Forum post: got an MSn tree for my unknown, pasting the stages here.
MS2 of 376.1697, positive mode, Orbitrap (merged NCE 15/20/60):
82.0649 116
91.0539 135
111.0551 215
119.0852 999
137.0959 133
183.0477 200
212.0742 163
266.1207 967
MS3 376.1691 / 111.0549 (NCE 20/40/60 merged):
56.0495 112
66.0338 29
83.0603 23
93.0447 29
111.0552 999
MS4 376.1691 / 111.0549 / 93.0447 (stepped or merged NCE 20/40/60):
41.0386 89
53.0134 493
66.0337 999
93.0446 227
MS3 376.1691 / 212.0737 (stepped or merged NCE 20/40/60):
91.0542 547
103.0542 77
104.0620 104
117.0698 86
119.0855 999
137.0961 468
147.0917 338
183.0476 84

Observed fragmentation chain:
C19H26N3O3S+, minus C14H19NO2S gives C5H7N2O+, minus H2O gives C5H5N2+
C19H26N3O3S+, minus C9H12N2O gives C10H14NO2S+
1. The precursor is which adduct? [M+H]+
2. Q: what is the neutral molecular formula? C19H25N3O3S
3. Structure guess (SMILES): Cc1cnc(OC2CCN(S(=O)(=O)c3c(C)cc(C)cc3C)CC2)nc1
